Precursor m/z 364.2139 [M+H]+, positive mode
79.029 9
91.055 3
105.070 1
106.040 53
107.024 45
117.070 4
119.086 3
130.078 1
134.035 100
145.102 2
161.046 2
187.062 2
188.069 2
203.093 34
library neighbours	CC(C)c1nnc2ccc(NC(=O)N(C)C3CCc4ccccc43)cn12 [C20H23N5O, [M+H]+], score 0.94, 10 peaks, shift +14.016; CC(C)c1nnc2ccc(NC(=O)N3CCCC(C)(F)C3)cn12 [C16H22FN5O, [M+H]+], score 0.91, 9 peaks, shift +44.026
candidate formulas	C21H25N5O (+2.0 ppm), C17H30FNO6 (+2.5 ppm), C12H28F3N5O4 (-7.5 ppm); 31 CHNOPSFCl formulas within 10 ppm
formula	C21H25N5O
precursor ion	C21H26N5O+
smiles	CC(C)c1nnc2ccc(NC(=O)N3CCCc4ccccc4CC3)cn12
instrument	Bruker timsTOF Pro 2
collision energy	60 eV
ccs	190.2
